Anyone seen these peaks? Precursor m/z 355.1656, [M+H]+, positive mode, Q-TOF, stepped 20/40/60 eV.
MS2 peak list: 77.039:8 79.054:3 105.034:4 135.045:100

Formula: C20H22N2O4
Diagnostic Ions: 135.045 = methylenedioxybenzyl or methoxybenzoyl; 77.039 = phenyl
Smiles: Cc1ccc(C#N)cc1OCC(O)CN(C)Cc1ccc2c(c1)OCO2
